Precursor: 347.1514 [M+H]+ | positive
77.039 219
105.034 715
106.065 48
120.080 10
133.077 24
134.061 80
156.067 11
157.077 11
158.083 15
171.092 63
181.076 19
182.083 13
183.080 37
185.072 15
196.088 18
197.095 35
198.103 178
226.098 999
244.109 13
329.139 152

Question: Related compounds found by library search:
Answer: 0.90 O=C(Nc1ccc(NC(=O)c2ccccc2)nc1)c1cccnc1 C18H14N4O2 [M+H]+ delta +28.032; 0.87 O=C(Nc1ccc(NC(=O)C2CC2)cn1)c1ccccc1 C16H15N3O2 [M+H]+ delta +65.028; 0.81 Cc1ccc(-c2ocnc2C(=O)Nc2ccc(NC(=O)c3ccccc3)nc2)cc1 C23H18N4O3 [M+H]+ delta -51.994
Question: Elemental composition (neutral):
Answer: C20H18N4O2
Question: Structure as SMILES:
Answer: Cc1ccc(C(=O)Nc2ccc(NC(=O)c3ccccc3)nc2)c(C)n1
Question: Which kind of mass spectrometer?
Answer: Bruker timsTOF Pro 2
Question: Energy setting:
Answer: 40 eV
Question: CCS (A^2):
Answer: 194.1
